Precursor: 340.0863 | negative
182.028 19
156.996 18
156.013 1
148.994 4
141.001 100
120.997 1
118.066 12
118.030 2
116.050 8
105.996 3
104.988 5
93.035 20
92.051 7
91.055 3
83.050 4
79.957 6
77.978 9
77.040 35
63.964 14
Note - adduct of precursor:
[M-H]-
Formula:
C15H19NO6S
Assign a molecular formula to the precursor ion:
C15H18NO6S-
What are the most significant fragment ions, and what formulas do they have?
182.028 C8H8NO2S-; 156.996 C6H5O3S-; 141.001 C6H5O2S-; 93.035 C6H5O-; 77.040 C6H5-
Structure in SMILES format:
O=C(O)c1ccccc1S(=O)(=O)N1CCOC2(CCOCC2)C1
Instrument:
Bruker timsTOF Pro 2
Collision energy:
60 eV
CCS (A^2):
172.7
